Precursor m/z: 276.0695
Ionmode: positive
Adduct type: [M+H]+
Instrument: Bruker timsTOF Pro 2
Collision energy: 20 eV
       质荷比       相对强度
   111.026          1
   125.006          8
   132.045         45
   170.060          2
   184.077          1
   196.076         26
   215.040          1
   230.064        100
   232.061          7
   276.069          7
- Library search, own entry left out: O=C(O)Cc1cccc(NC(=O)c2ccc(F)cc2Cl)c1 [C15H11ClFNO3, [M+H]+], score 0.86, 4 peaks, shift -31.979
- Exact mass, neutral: 275.0616
- Formula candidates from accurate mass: C14H11ClFN3 (-1.2 ppm), C14H13NO3S (+2.2 ppm), C9H13F4NO2S (+6.9 ppm), C6H9F4N5O3 (-7.0 ppm); 32 CHNOPSFCl formulas within 10 ppm
- Elemental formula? C14H13NO3S
- Exam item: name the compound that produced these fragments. 2-[3-(5-methylthiophene-2-amido)phenyl]acetic acid
- Enter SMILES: Cc1ccc(C(=O)Nc2cccc(CC(=O)O)c2)s1
